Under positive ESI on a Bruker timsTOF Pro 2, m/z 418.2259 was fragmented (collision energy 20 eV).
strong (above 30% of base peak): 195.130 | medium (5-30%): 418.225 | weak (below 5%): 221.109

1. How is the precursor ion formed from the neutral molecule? [M+H]+
2. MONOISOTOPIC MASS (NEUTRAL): 417.2176
3. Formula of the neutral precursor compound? C21H28FN5O3
4. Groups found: imide, aniline nitrogen, urea, benzene ring, piperazine, aryl fluoride
5. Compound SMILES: CC1CN(c2cccc(F)c2)CCN1C(=O)NCC1CCCC12NC(=O)N(C)C2=O
